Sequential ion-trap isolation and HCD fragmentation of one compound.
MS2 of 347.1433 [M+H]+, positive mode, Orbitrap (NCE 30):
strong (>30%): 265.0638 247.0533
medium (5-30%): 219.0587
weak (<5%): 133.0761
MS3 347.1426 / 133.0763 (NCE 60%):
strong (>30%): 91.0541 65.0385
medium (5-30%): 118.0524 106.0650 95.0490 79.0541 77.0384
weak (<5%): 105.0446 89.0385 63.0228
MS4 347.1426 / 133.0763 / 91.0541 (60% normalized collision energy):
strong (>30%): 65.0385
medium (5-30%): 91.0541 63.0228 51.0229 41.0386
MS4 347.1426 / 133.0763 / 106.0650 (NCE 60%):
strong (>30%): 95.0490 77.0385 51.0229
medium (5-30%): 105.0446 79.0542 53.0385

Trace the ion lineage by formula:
C18H23N2O3S+, minus C10H14O3S gives C8H9N2+, minus CH2N2 gives C7H7+
C18H23N2O3S+, minus C10H14O3S gives C8H9N2+, minus CHN gives C7H8N+
Q: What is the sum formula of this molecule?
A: C18H22N2O3S
Q: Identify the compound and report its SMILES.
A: Cc1ccc(N=C2SC(CC(=O)O)C(=O)N2C2CCCCC2)cc1
